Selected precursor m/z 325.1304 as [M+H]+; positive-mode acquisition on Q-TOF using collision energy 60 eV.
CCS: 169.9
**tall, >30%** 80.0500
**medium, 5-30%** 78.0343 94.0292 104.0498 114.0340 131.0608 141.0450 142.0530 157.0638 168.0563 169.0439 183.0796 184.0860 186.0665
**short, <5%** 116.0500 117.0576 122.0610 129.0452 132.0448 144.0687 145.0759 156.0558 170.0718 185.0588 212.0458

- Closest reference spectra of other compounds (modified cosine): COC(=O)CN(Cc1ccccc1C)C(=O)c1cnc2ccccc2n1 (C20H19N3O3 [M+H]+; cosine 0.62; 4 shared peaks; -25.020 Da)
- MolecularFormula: C17H16N4O3
- Formula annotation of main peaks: 186.0665 C10H8N3O+, 168.0563 C10H6N3+, 142.0530 C9H6N2+, 141.0450 C9H5N2+, 114.0340 C8H4N+, 104.0498 C7H6N+, 80.0500 C5H6N+, 78.0343 C5H4N+
- List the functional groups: carboxylic acid; amide; benzene ring; pyrazole
- Predicted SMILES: O=C(CCn1cccc1)Nc1cccc(-n2ccc(C(=O)O)n2)c1
- Any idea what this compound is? 1-{3-[3-(1H-pyrrol-1-yl)propanamido]phenyl}-1H-pyrazole-3-carboxylic acid
